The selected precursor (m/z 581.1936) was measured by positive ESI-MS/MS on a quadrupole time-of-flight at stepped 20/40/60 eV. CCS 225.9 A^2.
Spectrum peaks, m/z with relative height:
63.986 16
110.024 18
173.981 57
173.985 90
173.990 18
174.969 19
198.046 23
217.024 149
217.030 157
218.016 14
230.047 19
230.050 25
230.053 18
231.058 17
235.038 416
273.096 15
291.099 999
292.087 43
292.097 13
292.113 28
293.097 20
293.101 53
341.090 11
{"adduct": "[2M+H]+", "formula": "C11H18N2O5S", "fragments": "235.038 C7H11N2O5S+, 173.985 C5H4NO4S+", "smiles": "CC(C)(C)NS(=O)(=O)c1ccc(C(=O)NCCO)o1"}
